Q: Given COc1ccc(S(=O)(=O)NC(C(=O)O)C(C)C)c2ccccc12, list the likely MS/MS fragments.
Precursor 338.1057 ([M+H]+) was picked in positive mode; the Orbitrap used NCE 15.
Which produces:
55.0542/41 C4H7+ | 72.0807/1000 C4H10N+ | 157.0649/62 C11H9O+ | 173.0598/137 | 221.0269/507 C11H9O3S+ | 292.1003/29 C15H18NO3S+
